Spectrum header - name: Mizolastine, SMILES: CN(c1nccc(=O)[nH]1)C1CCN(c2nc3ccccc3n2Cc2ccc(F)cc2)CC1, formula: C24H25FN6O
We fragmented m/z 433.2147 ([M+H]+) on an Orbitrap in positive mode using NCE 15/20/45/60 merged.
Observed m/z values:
Tall (over 30%):
109.045 / 433.214
Medium (5 to 30%):
308.155 / 158.071 / 254.108 / 198.102 / 160.087 / 184.087 / 199.110 / 132.068 / 150.066 / 118.052 / 146.071 / 119.060 / 165.090 / 172.100
Short (up to 5%):
133.063 / 146.084 / 183.092 / 145.076
